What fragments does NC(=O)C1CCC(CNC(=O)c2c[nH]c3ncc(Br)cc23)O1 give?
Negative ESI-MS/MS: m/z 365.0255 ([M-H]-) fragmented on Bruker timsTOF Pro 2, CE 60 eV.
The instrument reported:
78.919/0.822(Br-)  115.030/0.070(C7H3N2-)  140.027/0.039(C8H2N3-)  141.033/0.057  193.950/0.027(C7H3BrN2-)  194.956/1.000(C7H4BrN2-)  219.951/0.239(C8H3BrN3-)
